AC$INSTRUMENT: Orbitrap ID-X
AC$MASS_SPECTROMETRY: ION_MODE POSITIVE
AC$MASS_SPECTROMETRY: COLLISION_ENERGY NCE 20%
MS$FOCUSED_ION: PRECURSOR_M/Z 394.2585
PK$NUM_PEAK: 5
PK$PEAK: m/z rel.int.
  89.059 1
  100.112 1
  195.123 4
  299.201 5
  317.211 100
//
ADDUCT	[M+NH4]+
NEUTRAL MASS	376.2250
FORMULA	C22H32O5
FRAGMENTS	317.211 C20H29O3+; 299.201 C20H27O2+
CLASS	Lipids and lipid-like molecules > Prenol lipids > Diterpenoids
NP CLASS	Terpenoids > Diterpenoids
SMILES	CC(=O)OCC(=CC(=O)O)CCC1C(C=O)=CCC2C(C)(C)CCCC12C
REPORTED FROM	Acritopappus confertus
